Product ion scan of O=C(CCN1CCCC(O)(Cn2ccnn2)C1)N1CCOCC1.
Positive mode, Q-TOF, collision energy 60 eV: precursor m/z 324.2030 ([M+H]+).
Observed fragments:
Peak m/z,abundance
142.0876,18
126.0919,56
114.0917,9
114.0554,23
112.0764,46
110.0972,95
109.0892,17
108.0809,15
98.0971,25
98.0608,94
97.0763,8
96.0814,100
94.0659,15
84.0814,36
82.0661,17
81.0586,7
80.0503,12
79.0549,7
70.0658,9
70.0296,9
Collision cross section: 171.4
